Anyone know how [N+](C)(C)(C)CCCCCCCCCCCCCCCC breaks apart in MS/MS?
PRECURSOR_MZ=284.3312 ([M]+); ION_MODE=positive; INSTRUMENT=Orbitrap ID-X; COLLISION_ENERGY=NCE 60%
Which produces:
41.038	7	C3H5+
43.054	6	C3H7+
44.049	15	C2H6N+
45.057	2	C2H7N+
57.070	30	C4H9+
58.065	10	C3H8N+
60.080	100	C3H10N+
71.085	7	C5H11+
284.331	7	C19H42N+
